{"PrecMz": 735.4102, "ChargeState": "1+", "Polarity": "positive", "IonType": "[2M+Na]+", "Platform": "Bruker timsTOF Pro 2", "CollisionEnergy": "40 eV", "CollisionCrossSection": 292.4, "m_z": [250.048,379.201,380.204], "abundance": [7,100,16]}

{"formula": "C21H28N2O3", "smiles": "CCC(CC)CN(CC)C(=O)c1cc(-c2ccc(O)cc2)c(C)[nH]c1=O"}
